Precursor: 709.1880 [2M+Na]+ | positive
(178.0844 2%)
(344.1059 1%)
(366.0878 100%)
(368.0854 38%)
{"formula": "C16H19ClFNO4", "rdbe": "7", "smiles": "CCOC(=O)C1CCCN(C(=O)COc2ccc(F)cc2Cl)C1", "instrument": "Bruker timsTOF Pro 2", "collision_energy": "stepped 20/40/60 eV", "ccs": "254.6"}
